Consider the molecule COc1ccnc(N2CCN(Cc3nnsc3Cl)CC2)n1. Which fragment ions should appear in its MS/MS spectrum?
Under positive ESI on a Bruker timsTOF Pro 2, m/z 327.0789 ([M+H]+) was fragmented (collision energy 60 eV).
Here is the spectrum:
s above 30% of base peak	109.0402, 104.9565
m 5-30%	178.0980, 152.0826, 150.0669, 138.0664, 126.0666, 107.0609, 83.0610, 81.0453, 78.9408, 70.0291, 68.9798
w below 5%	138.0376, 136.0501, 107.0482, 93.0451, 82.0289
Collision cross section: 173.4
